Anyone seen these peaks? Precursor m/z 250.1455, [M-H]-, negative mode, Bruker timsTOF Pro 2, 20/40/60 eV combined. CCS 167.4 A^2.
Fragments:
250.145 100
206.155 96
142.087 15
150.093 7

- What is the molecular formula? C14H21NO3
- Give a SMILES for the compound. CC1CCC(C(=O)O)CN1C(=O)C1CC=CCC1
